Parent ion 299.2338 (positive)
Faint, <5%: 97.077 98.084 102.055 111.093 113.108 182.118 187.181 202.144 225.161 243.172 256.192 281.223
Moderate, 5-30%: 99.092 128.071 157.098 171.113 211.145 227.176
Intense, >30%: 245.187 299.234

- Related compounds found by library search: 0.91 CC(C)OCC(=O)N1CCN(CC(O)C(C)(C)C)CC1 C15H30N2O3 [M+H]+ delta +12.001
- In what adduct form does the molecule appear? [M+H]+
- Neutral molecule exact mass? 298.2256
- Suggest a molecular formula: C16H30N2O3
- Deduced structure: CC(C)(C)C(O)CN1CCN(C(=O)COCC2CC2)CC1
- MS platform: Bruker timsTOF Pro 2
- CE: 20/40/60 eV combined
- CCS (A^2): 180.0
